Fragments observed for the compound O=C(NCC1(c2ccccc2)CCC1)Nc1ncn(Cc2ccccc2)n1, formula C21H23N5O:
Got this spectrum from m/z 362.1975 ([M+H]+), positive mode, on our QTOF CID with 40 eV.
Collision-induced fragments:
large, above 30% of base peak: [91.055]
medium, 5-30%: [175.098]
small, below 5%: [145.102]
Ion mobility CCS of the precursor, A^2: 191.2
